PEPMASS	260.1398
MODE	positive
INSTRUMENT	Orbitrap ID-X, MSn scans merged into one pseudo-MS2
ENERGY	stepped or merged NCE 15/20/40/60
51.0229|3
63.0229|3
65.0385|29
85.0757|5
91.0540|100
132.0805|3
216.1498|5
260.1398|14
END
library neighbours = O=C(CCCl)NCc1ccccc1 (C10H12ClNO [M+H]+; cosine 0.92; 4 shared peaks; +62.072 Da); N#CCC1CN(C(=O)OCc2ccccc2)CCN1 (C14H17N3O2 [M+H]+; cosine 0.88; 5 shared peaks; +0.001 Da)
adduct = [M+H]+
neutral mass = 259.1321
formula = C14H17N3O2
fragments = 216.1498 C13H18N3+; 91.0540 C7H7+; 85.0757 C4H9N2+; 65.0385 C5H5+; 51.0229 C4H3+
smiles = N#CCC1CNCCN1C(=O)OCc1ccccc1
